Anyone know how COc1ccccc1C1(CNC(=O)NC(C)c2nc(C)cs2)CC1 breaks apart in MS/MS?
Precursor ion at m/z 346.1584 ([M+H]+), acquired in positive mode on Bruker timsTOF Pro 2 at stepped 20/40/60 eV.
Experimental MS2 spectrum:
m/z,Relative intensity %
73.011,6.2
91.054,3.1
100.022,2.4
105.070,6.5
126.038,100.0
133.065,2.7
143.064,26.4
146.072,2.5
161.096,15.1
169.043,13.8
178.123,6.9
346.158,2.3
